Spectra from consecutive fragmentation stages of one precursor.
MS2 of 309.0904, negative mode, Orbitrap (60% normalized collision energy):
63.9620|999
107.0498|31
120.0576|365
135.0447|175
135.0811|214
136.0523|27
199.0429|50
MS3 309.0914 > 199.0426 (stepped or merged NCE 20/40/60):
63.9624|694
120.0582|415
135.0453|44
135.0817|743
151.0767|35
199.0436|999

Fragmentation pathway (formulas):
C14H17N2O4S- -(C5H6N2O)-> C9H11O3S-
ADDUCT: [M-H]-
FORMULA: C14H18N2O4S
SMILES: COc1c(C)cc(C)cc1S(=O)(=O)Nc1c(C)noc1C
